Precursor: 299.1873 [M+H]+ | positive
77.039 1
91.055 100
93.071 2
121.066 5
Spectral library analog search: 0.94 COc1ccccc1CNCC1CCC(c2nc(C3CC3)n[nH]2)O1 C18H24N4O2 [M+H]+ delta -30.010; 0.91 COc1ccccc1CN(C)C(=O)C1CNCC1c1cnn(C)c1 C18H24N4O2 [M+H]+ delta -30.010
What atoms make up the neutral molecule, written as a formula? C17H22N4O
What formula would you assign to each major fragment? 121.066 C8H9O+, 91.055 C7H7+
To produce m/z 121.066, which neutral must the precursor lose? C9H14N4
Are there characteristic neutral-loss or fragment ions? 91.055 = benzyl/tropylium
Moieties: methoxy, tertiary amine, benzene ring, piperidine
Molecular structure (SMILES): COc1ccccc1CN1CCC(Nc2cccnn2)CC1
MS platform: Bruker timsTOF Pro 2
Which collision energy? 60 eV
Collision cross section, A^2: 167.5
